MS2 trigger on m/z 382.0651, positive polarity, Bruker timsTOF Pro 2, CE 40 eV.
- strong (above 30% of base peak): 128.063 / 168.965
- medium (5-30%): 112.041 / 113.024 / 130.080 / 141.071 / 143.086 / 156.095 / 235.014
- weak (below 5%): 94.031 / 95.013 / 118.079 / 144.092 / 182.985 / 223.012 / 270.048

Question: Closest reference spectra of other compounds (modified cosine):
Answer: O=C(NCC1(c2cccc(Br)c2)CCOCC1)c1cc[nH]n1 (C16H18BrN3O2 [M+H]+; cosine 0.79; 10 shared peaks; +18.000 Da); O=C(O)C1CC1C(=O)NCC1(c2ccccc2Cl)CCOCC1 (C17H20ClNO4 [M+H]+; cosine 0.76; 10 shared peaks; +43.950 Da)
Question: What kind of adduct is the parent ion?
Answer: [M+H]+
Question: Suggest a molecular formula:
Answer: C17H20BrNO4
Question: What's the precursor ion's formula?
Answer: C17H21BrNO4+
Question: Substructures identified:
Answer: carboxylic acid; amide; benzene ring; aryl bromide
Question: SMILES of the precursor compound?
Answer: O=C(O)C1CC1C(=O)NCC1(c2ccc(Br)cc2)CCOCC1
